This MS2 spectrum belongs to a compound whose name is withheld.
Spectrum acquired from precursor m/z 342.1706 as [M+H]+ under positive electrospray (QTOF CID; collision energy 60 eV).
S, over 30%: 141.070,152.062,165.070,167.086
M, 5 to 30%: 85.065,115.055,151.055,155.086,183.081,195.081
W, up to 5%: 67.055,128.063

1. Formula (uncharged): C20H23NO4
2. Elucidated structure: O=C(O)C(CNC(=O)C1CCCOC1)Cc1ccc2ccccc2c1
3. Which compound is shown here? 2-[(naphthalen-2-yl)methyl]-3-[(oxan-3-yl)formamido]propanoic acid
